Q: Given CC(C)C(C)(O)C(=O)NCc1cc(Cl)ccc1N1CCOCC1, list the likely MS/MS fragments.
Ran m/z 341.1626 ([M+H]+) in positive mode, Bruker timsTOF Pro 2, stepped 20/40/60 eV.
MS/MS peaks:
<MZ>341.163 210.069 182.074 152.027 198.069 180.058 117.058 154.043</MZ>
<relInt>1000 859 208 170 163 151 127 112</relInt>
CCS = 178.6
